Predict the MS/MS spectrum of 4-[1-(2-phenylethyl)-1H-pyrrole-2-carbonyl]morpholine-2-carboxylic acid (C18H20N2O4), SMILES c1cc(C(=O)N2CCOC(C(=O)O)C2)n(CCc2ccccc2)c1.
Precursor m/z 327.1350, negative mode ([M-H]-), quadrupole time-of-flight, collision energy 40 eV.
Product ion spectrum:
* 181.0539|3.8
* 135.0569|100.0 [C7H7N2O-]
* 109.0423|2.2 [C5H5N2O-]
* 105.0444|7.7 [C6H5N2-]
* 91.0301|12.5 [C5H3N2-]
* 66.0344|4.3 [C4H4N-]
Collision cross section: 176.8
